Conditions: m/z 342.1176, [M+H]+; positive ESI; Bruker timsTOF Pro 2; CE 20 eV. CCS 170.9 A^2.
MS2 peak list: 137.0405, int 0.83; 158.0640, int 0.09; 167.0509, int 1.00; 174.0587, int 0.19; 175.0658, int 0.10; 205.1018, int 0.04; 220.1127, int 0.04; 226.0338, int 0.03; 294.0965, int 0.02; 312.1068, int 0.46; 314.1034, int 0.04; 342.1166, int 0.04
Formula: C16H20FNO4S
Smiles: O=C(CS(=O)Cc1cc(F)cc2c1OCOC2)NC1CCCC1
